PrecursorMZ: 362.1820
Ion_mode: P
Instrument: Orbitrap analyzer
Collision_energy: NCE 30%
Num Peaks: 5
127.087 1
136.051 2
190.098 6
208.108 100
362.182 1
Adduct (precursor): [M+H]+. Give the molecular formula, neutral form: C17H23N5O4. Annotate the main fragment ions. 208.108 C10H14N3O2+, 190.098 C10H12N3O+. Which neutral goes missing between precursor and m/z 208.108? C7H10N2O2. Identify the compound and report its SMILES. CC(C)c1cc(NC(=O)C(=O)Nc2cc(C3CCCOC3)nn2C)no1.
